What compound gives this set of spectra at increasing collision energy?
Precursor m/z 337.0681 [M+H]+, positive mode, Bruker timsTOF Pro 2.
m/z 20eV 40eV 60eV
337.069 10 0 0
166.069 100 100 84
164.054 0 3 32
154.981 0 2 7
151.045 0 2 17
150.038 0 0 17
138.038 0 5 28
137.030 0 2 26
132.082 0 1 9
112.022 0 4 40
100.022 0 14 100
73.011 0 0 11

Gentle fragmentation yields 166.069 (C9H12NS+) as the main ion, while stronger fragmentation makes 100.022 (C4H6NS+) the main ion.
Q: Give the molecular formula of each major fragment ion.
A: 166.069 C9H12NS+; 164.054 C9H10NS+; 151.045 C8H9NS+; 150.038 C8H8NS+; 138.038 C7H8NS+; 137.030 C7H7NS+; 112.022 C5H6NS+; 100.022 C4H6NS+
Q: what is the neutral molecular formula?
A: C15H16N2O3S2
Q: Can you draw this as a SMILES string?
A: Cc1csc(C2(NC(=O)c3ccc(C(=O)O)s3)CCCC2)n1
